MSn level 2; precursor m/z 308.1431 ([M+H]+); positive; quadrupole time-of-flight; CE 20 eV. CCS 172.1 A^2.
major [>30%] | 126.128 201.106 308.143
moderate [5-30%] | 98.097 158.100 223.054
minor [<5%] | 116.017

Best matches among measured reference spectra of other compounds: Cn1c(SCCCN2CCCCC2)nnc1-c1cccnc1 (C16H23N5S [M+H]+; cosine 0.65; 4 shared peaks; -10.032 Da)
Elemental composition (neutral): C15H21N3O2S
Proposed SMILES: Cc1occc1-c1nnc(SCCCN2CCCCC2)o1
